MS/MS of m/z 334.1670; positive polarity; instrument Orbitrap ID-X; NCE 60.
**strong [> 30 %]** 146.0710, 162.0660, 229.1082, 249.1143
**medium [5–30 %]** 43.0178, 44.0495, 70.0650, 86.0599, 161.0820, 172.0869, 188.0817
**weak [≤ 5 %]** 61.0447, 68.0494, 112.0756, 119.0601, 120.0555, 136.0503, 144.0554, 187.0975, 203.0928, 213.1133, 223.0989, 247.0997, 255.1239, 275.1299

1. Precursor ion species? [M+H]+
2. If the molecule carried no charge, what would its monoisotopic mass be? 333.1601
3. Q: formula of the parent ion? C16H21FN5O2+
4. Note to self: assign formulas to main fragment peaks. 249.1143 C12H14FN4O+, 229.1082 C12H13N4O+, 161.0820 C8H9N4+, 146.0710 C8H8N3+, 86.0599 C4H8NO+, 70.0650 C4H8N+, 44.0495 C2H6N+, 43.0178 C2H3O+
5. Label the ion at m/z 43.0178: C2H3O+
6. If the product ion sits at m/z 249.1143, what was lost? C4H7NO
7. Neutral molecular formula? C16H20FN5O2
8. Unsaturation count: 9
9. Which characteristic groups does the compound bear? amide, pyridine, piperazine
10. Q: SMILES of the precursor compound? CC(=O)N1CCN(c2cc(-c3noc(C(C)(C)F)n3)ccn2)CC1
